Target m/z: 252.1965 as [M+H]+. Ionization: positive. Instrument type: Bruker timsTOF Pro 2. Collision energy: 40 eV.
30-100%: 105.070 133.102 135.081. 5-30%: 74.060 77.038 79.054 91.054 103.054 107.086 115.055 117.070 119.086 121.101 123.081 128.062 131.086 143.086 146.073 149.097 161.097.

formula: C15H25NO2
name: 1-(tert-butylamino)-3-(3,4-dimethylphenoxy)propan-2-ol
smiles: Cc1ccc(OCC(O)CNC(C)(C)C)cc1C
